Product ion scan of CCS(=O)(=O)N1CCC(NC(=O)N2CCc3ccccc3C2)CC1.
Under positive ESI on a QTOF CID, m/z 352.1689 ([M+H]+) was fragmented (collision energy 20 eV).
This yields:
abundant (over 30%): [134.098 [C9H12N+] 160.077 [C10H10NO+] 352.170 [C17H26N3O3S+]]
less abundant (5 to 30%): [176.075 [C7H14NO2S+]]
low abundance (up to 5%): [142.066 [C10H8N+] 219.081]
CCS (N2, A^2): 180.5
